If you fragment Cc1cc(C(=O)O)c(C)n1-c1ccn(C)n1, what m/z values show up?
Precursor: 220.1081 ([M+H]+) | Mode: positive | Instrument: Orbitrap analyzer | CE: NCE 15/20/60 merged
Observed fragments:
[94.065, 3]
[96.055, 3]
[97.063, 2]
[108.055, 4]
[160.087, 23]
[161.095, 8]
[176.118, 100]
[220.108, 5]
